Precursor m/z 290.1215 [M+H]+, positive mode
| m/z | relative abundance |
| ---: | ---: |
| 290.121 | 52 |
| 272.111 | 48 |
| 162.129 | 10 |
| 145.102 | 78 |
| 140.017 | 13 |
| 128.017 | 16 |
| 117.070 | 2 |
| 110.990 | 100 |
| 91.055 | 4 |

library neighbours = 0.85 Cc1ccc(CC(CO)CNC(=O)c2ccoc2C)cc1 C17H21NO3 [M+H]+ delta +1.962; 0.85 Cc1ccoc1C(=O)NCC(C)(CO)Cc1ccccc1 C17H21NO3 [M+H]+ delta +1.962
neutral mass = 289.1136
formula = C16H19NO2S
rdbe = 8
groups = amide, alcohol, benzene ring, thiophene
smiles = CC(CO)(CNC(=O)c1ccsc1)Cc1ccccc1
instrument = Bruker timsTOF Pro 2
collision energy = 20 eV
ccs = 163.1
